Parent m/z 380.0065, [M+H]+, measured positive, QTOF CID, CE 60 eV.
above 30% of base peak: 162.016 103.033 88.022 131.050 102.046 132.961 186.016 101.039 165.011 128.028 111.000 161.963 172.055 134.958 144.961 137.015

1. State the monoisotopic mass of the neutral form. 378.9983
2. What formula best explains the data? C13H15Cl2N3O2S2
3. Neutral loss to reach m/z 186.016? C7H8Cl2O2
4. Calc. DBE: 7
5. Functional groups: alcohol, thioether, benzene ring, aryl chloride
6. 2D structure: N(CC)c1nnc(SCC(O)COc2ccc(Cl)cc2Cl)s1
